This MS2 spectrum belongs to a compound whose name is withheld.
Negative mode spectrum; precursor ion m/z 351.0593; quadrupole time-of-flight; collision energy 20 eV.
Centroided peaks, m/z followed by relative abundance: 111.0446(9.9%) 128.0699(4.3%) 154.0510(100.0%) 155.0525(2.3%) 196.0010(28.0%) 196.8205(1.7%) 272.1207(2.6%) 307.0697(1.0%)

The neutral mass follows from [M-H]- as 351.0593 + 1.0073 = 352.0666 Da.
Taking C14H16N4O3S2 from the 139 candidates at 10 ppm (+0.6 ppm error, RDBE 9).
Fragment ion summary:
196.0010 C7H6N3S2-, loss of C7H9NO3
154.0510 C7H8NO3-, loss of C7H7N3S2
128.0699 C6H10NO2-, loss of C8H5N3OS2
111.0446 C6H7O2-, loss of C8H8N4OS2
Which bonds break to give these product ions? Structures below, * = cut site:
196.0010 *Nc1nc(-c2sccc2C)ns1
154.0510 *C(=O)NC1CCC(C(=O)O)C1
128.0699 *NC1CCC(C(=O)O)C1
111.0446 *C1CCC(C(=O)O)C1
Result: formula C14H16N4O3S2, SMILES Cc1ccsc1-c1nsc(NC(=O)NC2CCC(C(=O)O)C2)n1
